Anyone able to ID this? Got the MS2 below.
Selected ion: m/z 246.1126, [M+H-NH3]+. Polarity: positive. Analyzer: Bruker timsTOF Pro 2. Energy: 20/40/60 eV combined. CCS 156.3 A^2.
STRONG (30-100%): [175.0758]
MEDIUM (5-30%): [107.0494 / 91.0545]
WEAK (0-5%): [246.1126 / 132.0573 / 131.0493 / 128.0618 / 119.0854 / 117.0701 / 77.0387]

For [M+H-NH3]+ the neutral molecule weighs 246.1126 + 16.0193 = 262.1319.
Formula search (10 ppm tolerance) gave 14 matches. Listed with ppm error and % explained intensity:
C14H18N2O3 +0.5 ppm, 98%
C8H19N6O2P +4.4 ppm, 96%
C7H15FN8O2 +6.4 ppm, 100%
Tie-break: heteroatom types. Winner C14H18N2O3 (+0.5 ppm, RDBE 7); runner-up C7H15FN8O2 needs more element kinds.
Fragment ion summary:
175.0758 C11H11O2+, loss of C3H5NO
132.0573 C9H8O+, loss of C5H8NO2
119.0854 C9H11+, loss of C5H5NO3
107.0494 C7H7O+, loss of C7H9NO2; hydroxybenzyl
91.0545 C7H7+, loss of C7H9NO3; benzyl/tropylium
Record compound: 2-[1-(3-hydroxy-5,6,7,8-tetrahydronaphthalen-2-yl)-N-methylformamido]acetamide [C14H18N2O3] CN(CC(N)=O)C(=O)c1cc2c(cc1O)CCCC2
